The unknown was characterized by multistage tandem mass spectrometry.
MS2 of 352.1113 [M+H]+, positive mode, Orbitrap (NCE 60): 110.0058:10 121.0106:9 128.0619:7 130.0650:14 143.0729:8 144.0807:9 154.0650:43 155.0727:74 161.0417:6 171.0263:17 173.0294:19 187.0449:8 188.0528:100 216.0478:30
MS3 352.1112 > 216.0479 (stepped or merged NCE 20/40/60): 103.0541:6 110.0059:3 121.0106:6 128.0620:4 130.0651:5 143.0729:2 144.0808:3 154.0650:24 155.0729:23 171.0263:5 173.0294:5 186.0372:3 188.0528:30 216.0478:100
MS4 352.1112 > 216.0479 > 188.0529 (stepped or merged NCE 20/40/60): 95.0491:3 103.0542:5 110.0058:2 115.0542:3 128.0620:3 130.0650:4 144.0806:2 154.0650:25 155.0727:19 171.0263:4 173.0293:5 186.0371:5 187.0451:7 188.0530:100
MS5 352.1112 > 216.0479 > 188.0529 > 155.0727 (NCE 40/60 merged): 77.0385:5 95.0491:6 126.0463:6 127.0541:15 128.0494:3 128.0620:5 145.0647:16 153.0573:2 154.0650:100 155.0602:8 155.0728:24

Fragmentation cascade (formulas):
C19H18N3O2S+ -(C7H8N2O)-> C12H10NOS+ -(CO)-> C11H10NS+ -(HS)-> C11H9N+
1. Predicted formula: C19H17N3O2S
2. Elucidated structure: NC(=O)c1cccc(NC(=O)c2c(-n3cccc3)sc3c2CCC3)c1
